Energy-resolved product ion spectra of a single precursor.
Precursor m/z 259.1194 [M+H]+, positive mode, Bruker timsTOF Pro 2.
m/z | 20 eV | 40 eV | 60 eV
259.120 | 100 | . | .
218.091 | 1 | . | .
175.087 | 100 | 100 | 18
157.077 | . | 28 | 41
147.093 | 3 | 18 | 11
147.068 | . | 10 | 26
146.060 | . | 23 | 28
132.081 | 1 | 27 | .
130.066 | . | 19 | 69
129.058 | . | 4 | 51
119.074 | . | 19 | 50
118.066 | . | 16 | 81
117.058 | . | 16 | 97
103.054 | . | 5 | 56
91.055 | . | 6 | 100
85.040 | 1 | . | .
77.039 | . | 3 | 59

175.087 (C10H11N2O+) rules the low-energy spectrum, and 91.055 (C7H7+) rules the high-energy one.
{"formula": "C13H14N4O2", "smiles": "Cc1noc(CNc2ccc3c(c2)CCNC3=O)n1"}
